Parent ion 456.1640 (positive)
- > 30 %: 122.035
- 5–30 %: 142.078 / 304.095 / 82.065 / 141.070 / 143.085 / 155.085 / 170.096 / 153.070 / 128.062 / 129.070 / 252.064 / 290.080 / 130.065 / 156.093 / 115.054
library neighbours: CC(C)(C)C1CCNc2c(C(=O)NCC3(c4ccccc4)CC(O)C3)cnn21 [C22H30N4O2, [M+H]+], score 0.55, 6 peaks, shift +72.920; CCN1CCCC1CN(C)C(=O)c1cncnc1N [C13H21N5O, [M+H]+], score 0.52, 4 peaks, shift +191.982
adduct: [M+H]+
formula: C23H20F3N5O2
fragments: 304.095 C17H13F3NO+; 122.035 C5H4N3O+; 82.065 C5H8N+
class: Organooxygen compounds / Ethers
groups: urea, benzene ring, pyridine, trifluoromethyl
smiles: O=C(Nc1cccnn1)N1CCC(=Cc2cccc(Oc3ccc(C(F)(F)F)cn3)c2)CC1
instrument: Orbitrap ID-X
collision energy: NCE 60%
